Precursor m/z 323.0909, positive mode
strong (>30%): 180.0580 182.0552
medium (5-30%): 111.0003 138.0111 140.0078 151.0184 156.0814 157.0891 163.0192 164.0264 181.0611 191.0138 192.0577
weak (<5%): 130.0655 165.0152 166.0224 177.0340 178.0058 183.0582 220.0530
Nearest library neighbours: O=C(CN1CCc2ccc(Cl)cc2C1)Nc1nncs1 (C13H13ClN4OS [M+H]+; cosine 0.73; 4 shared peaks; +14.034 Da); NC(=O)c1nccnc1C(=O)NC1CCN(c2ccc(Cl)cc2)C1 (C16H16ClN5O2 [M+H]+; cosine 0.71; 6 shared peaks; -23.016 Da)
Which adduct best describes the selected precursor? [M+H]+
Exact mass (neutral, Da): 322.0833
Deduce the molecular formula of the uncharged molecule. C14H15ClN4O3
Annotate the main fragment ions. 111.0003 C6H4Cl+
What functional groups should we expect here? carboxylic acid, amide, benzene ring, aryl chloride
What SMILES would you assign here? CCCc1c(C(=O)NCC(=O)O)nnn1-c1cccc(Cl)c1
Instrument: Bruker timsTOF Pro 2
CE: 40 eV
Collision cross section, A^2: 174.2
